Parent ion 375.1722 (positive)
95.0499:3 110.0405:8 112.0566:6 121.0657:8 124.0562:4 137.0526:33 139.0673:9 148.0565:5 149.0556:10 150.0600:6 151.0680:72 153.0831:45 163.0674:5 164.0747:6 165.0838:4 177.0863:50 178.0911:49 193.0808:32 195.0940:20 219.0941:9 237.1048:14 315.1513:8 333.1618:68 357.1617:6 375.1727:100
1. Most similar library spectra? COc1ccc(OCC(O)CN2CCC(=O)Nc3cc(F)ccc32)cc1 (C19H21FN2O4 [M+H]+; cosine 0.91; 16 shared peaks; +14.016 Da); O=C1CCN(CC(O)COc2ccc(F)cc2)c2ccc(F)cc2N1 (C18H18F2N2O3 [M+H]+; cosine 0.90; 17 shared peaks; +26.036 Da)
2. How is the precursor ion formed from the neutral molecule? [M+H]+
3. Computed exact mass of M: 374.1642
4. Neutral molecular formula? C20H23FN2O4
5. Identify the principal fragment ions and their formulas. 333.1618 C18H22FN2O3+; 178.0911 C10H11FN2+; 153.0831 C8H10FN2+; 151.0680 C8H8FN2+; 137.0526 C7H6FN2+
6. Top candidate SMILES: CCOc1ccc(OCC(O)CN2CCC(=O)Nc3cc(F)ccc32)cc1
7. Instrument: Bruker timsTOF Pro 2
8. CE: 20/40/60 eV combined
9. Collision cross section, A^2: 189.8
